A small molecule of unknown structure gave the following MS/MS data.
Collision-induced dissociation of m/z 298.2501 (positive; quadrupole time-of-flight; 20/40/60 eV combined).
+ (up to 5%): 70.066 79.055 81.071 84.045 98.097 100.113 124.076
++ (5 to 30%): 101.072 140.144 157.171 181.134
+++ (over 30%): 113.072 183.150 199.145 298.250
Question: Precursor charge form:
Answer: [M+H]+
Question: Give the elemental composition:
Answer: C16H31N3O2
Question: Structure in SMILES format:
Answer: CC1CCN(C(C)CNC(=O)NCCC2(O)CCC2)CC1
